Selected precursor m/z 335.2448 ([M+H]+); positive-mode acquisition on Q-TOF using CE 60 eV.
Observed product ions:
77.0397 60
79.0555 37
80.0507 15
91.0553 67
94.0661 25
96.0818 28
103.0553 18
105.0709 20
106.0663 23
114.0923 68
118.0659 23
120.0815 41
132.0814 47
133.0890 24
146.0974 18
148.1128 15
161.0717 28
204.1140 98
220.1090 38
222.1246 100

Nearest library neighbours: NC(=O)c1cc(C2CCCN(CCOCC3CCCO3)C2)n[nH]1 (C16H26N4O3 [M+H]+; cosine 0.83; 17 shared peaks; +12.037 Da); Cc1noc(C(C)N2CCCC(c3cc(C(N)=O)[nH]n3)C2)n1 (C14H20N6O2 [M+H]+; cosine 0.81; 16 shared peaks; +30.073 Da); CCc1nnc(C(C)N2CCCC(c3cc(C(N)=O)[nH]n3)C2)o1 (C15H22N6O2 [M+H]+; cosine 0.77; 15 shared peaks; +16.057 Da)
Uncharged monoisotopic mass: 334.2369
Formula: C18H30N4O2
Precursor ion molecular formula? C18H31N4O2+
Which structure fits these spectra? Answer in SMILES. NC(=O)c1cc(C2CCCN(CCOC3CCCCCC3)C2)n[nH]1
